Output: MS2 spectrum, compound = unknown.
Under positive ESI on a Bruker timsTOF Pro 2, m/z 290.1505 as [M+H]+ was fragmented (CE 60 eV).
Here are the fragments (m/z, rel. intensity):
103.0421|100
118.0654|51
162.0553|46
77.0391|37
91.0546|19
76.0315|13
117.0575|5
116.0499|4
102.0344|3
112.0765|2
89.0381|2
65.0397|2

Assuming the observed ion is [M+H]+, M is 290.1505 - 1.0073 = 289.1432 Da.
We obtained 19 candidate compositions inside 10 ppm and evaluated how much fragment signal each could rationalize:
C15H19N3O3 +2.0 ppm, 99%
C13H16FN7 -6.6 ppm, 82%
C8H16FN9O2 +7.3 ppm, 97%
C15H19F4N -7.4 ppm, 80%
Equal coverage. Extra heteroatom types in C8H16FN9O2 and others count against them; C15H19N3O3 stands (+2.0 ppm, RDBE 8).
Diagnostic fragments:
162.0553 C9H8NO2+, loss of C6H12N2O
118.0654 C8H8N+, loss of C7H12N2O3
117.0575 C8H7N+, loss of C7H13N2O3
116.0499 C8H6N+, loss of C7H14N2O3
103.0421 C7H5N+, loss of C8H15N2O3
91.0546 C7H7+, loss of C8H13N3O3; benzyl/tropylium
77.0391 C6H5+, loss of C9H15N3O3; phenyl
Substructure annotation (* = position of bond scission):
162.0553 *Cc1ccc2c(c1)oc(=O)n2C
So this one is 3-methyl-6-{[(1-methyl-6-oxopiperidin-3-yl)amino]methyl}-2,3-dihydro-1,3-benzoxazol-2-one, C15H19N3O3, with SMILES c1(CNC2CCC(=O)N(C)C2)ccc2c(c1)oc(=O)n2C.
